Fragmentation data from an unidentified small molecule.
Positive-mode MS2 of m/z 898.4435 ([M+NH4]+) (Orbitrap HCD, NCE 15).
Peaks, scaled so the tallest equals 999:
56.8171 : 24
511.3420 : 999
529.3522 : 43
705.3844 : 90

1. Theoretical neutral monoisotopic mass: 880.4093
2. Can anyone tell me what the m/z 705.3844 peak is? C38H57O12+
3. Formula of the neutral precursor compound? C44H64O18
4. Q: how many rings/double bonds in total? 13
5. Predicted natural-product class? Terpenoids / Triterpenoids / Oleanane triterpenoids
6. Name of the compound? 22-Acetoxyglycyrrhizin
7. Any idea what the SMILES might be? CC(=O)OC1CC(C)(C(=O)O)CC2C3=CC(=O)C4C5(C)CCC(OC6OC(C(=O)O)C(O)C(O)C6OC6OC(C(=O)O)C(O)C(O)C6O)C(C)(C)C5CCC4(C)C3(C)CCC12C
8. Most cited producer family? Fabaceae
